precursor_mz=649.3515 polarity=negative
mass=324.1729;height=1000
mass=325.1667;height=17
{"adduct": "[2M-H]-", "formula": "C19H23N3O2", "precursor_ion": "C38H45N6O4-", "rdbe": "10", "instrument": "Bruker timsTOF Pro 2", "collision_energy": "20 eV", "ccs": "271.6"}
